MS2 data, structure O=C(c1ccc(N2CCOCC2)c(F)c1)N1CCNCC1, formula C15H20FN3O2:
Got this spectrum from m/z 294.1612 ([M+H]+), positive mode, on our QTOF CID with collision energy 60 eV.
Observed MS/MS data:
77.0393: 0.28, 83.0298: 0.17, 89.0391: 0.23, 95.0296: 0.44, 96.0369: 0.13, 97.0452: 0.20, 102.0343: 0.17, 103.0547: 0.19, 108.0375: 0.30, 109.0452: 1.00, 116.0501: 0.37, 117.0575: 0.18, 122.0405: 0.71, 123.0502: 0.30, 124.0563: 0.34, 135.0484: 0.40, 136.0323: 0.16, 136.0561: 0.46, 180.0822: 0.14, 208.0772: 0.47
CCS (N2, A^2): 171.6
